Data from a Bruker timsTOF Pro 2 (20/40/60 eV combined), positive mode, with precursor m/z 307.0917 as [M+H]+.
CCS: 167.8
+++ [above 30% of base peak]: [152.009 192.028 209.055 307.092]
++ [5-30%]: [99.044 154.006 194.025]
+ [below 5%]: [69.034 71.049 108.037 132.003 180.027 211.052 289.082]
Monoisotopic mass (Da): 306.0838
Formula: C15H15FN2O2S
Tentative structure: O=C(NCc1nc(-c2ccccc2F)cs1)C1CCOC1
Common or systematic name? N-{[4-(2-fluorophenyl)-1,3-thiazol-2-yl]methyl}oxolane-3-carboxamide
